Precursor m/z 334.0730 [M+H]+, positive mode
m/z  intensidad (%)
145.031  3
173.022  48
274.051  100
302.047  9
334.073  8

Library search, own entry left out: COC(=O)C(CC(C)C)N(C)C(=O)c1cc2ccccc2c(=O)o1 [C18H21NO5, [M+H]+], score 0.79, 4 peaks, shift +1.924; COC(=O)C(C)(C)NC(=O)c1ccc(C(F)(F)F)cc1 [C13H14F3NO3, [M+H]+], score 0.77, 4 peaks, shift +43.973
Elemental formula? C14H14F3NO3S
Annotate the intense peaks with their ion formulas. 302.047 C13H11F3NO2S+, 274.051 C12H11F3NOS+, 173.022 C8H4F3O+, 145.031 C6H9O2S+
What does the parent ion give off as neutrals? CH4O (methanol) to 302.047
In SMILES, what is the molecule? COC(=O)C1(NC(=O)c2ccc(C(F)(F)F)cc2)CCSC1
Which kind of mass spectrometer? Bruker timsTOF Pro 2
Energy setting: 20 eV
CCS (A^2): 170.3
